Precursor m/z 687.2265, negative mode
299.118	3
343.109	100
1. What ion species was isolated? [2M-H]-
2. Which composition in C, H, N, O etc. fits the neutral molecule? C18H17FN2O4
3. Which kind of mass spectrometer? Bruker timsTOF Pro 2
4. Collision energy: 20/40/60 eV combined
5. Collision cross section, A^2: 251.0
